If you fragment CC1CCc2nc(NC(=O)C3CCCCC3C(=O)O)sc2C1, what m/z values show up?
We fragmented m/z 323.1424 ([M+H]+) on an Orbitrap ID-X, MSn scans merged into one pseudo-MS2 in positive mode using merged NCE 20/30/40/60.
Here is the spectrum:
Mz: [59.9901, 68.0493, 70.9949, 81.0698, 91.0541, 93.0698, 100.0214, 109.0647, 113.0167, 127.0323, 153.0115, 155.0701, 169.0794, 195.0586, 305.1318, 323.1421]
y: [3, 4, 3, 35, 5, 9, 6, 5, 5, 36, 4, 3, 100, 40, 59, 62]
label: [null, "C4H6N+", null, "C6H9+", "C7H7+", "C7H9+", null, "C7H9O+", "C4H5N2S+", "C5H7N2S+", "C6H5N2OS+", "C8H11O3+", "C8H13N2S+", "C9H11N2OS+", "C16H21N2O2S+", "C16H23N2O3S+"]
